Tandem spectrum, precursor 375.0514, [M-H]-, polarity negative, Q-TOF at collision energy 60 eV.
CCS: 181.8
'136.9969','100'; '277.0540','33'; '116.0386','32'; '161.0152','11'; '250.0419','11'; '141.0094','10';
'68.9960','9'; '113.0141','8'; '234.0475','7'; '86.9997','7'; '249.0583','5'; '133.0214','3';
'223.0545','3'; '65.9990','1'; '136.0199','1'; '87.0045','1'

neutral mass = 376.0583
formula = C17H8F4N4O2
smiles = N#Cc1c(F)cccc1NC(=O)c1ccc(-c2noc(C(F)(F)F)n2)cc1
name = N-(2-cyano-3-fluorophenyl)-4-[5-(trifluoromethyl)-1,2,4-oxadiazol-3-yl]benzamide
